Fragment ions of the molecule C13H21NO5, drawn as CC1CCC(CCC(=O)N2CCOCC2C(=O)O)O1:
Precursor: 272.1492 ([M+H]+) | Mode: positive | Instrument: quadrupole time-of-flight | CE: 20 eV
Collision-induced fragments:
S, above 30% of base peak	123.0810 [C8H11O+] 141.0915 [C8H13O2+]
M, 5-30%	81.0701 [C6H9+] 95.0857 [C7H11+] 132.0659 [C5H10NO3+] 254.1397 [C13H20NO4+] 272.1494 [C13H22NO5+]
W, below 5%	86.0605 [C4H8NO+]
